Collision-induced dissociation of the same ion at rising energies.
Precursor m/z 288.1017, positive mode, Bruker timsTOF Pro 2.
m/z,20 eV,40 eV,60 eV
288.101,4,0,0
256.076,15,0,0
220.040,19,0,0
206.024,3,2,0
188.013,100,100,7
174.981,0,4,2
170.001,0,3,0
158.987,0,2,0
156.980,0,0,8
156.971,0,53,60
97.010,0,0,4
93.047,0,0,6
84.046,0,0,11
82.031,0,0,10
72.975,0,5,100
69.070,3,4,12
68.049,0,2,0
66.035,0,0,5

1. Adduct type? [M+H]+
2. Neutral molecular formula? C11H17N3O4S
3. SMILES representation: COC(=O)c1cc(S(=O)(=O)N(C)C(C)C2CC2)[nH]n1
4. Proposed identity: methyl 5-[(1-cyclopropylethyl)(methyl)sulfamoyl]-1H-pyrazole-3-carboxylate
